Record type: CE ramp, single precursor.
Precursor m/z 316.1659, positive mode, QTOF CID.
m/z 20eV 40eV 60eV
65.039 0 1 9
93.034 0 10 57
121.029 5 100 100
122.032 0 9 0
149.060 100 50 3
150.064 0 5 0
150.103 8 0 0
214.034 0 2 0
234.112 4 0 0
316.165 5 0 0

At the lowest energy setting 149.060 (C9H9O2+) is the base peak; at the highest, 121.029 (C7H5O2+) is.
- Precursor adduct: [M+H]+
- Deduce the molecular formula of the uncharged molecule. C17H21N3O3
- Molecular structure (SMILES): CCOc1ccc(C(=O)NC2CCOC2c2cnn(C)c2)cc1
- Compound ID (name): 4-ethoxy-N-[(2R,3S)-2-(1-methyl-1H-pyrazol-4-yl)oxolan-3-yl]benzamide
